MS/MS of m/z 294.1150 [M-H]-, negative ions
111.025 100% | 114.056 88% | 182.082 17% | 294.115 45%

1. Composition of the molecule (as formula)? C15H18FNO4
2. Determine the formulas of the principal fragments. 182.082 C9H12NO3-, 114.056 C5H8NO2-
3. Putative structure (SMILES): O=C(O)C1CCCN1C(=O)CCCOc1ccccc1F
4. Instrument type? Bruker timsTOF Pro 2
5. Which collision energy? 20 eV
6. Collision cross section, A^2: 169.5
